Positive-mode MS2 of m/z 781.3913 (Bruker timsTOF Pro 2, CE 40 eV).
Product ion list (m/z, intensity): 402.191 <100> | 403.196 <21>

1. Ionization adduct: [2M+Na]+
2. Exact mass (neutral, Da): 379.2008
3. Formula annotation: C21H25N5O2
